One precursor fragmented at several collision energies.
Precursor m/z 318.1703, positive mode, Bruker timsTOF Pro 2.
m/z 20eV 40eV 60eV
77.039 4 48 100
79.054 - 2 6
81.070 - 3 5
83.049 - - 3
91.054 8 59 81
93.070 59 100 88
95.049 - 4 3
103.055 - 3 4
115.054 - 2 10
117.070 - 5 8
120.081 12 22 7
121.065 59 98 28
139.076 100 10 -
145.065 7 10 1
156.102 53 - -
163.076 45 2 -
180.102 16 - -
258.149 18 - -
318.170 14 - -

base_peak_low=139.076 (C8H11O2+); base_peak_high=77.039 (C6H5+)
Question: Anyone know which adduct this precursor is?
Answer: [M+H]+
Question: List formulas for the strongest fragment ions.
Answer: 258.149 C16H20NO2+, 180.102 C10H14NO2+, 163.076 C10H11O2+, 156.102 C8H14NO2+, 139.076 C8H11O2+, 121.065 C8H9O+, 120.081 C8H10N+, 93.070 C7H9+
Question: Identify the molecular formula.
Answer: C18H23NO4
Question: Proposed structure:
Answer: Cc1ccccc1C(CC(=O)O)NC(=O)C1CC12CCOCC2
